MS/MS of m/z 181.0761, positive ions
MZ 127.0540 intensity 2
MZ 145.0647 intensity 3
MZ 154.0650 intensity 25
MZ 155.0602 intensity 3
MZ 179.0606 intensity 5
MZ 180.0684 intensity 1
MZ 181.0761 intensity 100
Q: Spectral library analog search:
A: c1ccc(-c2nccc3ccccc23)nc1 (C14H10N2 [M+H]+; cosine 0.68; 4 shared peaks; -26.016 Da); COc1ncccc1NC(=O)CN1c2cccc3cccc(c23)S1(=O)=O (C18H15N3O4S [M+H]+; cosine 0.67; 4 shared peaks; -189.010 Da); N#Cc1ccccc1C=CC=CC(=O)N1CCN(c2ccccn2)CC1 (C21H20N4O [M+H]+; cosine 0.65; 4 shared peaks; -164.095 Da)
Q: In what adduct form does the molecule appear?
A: [M+H]+
Q: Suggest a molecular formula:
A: C12H8N2
Q: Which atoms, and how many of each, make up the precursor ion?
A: C12H9N2+
Q: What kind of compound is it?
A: Organoheterocyclic compounds > Phenanthrolines
Q: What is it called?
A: 1,10-phenanthroline
Q: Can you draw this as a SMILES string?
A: c1ccc2ccc3cccnc3c2n1
Q: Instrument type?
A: Orbitrap ID-X
Q: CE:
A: NCE 60
